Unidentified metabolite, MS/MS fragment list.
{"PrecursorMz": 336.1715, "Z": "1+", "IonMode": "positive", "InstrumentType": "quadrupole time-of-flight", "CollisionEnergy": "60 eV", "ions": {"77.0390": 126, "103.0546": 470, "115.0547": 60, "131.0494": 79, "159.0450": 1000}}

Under [M+H]+, neutral M equals 336.1715 - 1.0073 = 335.1642 Da.
formula_candidates=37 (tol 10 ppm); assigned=C20H21N3O2; error=+2.5 ppm; rdbe=12
Observed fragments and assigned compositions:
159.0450 C10H7O2+, loss of C10H15N3
131.0494 C9H7O+, loss of C11H15N3O
115.0547 C9H7+, loss of C11H15N3O2
103.0546 C8H7+, loss of C12H15N3O2
77.0390 C6H5+, loss of C14H17N3O2; phenyl
Product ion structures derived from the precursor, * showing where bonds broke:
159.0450 *C(=O)c1oc2ccccc2c1C
131.0494 *c1oc2ccccc2c1C
Formula C20H21N3O2 - structure Cc1c(C(=O)N2CCC(Nc3cccnc3)CC2)oc2ccccc12.
